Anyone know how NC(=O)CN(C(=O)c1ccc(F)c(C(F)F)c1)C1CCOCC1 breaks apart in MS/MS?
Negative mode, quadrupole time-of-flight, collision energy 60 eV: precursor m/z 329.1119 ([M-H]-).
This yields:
+++ [30-100%] at m/z 214.0878 [C13H12NO2-] / 162.0362 / 105.0144 [C7H2F-] / 126.0288 [C7H4F2-].
++ [5-30%] at m/z 98.0124 [C3H2N2O2-] / 207.0143 / 141.0226 / 142.0299 / 184.0285 / 125.0206 [C7H3F2-] / 203.0258 [C10H4FN2O2-] / 134.0407 / 119.0304 / 195.0113.
+ [0-5%] at m/z 154.0229 / 130.0299 / 148.0207 / 145.0264 [C7H4F3-] / 202.0200 / 183.0771 [C8H11N2O3-].
CCS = 182.1
